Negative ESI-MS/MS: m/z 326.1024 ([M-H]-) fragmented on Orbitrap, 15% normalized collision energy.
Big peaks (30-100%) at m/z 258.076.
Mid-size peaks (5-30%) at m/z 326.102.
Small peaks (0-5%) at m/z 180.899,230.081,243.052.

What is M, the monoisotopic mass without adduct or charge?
327.1107
What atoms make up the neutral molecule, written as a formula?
C18H17NO5
In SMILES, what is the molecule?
COc1ccc(C(=O)NCC(O)(c2ccoc2)c2ccco2)cc1
